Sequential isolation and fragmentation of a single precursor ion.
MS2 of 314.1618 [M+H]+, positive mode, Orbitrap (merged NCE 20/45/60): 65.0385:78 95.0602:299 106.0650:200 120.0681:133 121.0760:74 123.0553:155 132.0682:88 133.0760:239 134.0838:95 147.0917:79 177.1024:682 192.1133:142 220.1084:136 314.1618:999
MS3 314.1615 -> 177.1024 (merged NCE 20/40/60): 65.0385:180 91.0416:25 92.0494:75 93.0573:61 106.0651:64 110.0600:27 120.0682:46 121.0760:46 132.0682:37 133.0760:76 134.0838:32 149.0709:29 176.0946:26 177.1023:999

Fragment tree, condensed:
C16H20N5O2+ -(C6H7N3O)-> C10H13N2O+
formula	C16H19N5O2
smiles	Cc1cc(C(=O)NCc2cccc(N3CCOCC3)n2)cnn1
